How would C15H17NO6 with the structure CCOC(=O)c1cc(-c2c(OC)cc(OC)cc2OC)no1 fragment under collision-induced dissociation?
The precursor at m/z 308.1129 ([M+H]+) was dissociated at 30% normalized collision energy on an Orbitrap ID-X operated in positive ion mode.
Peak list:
(119.049 3) = C8H7O+ / (182.081 5) / (184.097 6) / (206.081 33) = C11H12NO3+ / (234.076 100) = C12H12NO4+ / (280.082 12) = C13H14NO6+ / (308.113 14) = C15H18NO6+
